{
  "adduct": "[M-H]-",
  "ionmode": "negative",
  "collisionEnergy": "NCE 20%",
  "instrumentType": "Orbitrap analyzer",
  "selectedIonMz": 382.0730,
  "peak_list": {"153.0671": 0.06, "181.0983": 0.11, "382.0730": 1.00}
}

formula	C17H19Cl2N3O3
smiles	CC(C(=O)NCc1ccc(Cl)cc1Cl)N1C(=O)NC2(CCCC2)C1=O
